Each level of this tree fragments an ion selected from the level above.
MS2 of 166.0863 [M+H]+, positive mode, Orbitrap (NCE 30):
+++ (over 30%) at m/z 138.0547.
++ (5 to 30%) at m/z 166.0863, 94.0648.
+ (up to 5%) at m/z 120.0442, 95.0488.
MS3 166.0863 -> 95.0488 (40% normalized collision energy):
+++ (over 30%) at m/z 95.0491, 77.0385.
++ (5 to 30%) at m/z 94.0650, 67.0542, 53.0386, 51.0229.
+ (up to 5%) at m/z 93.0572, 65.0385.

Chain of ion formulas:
C9H12NO2+ -(C3H5NO)-> C6H7O+
Formula	C9H11NO2
Class	Benzene and substituted derivatives / Benzoic acids and derivatives
Name	Ethyl 3-aminobenzoate
Smiles	CCOC(=O)c1cccc(N)c1
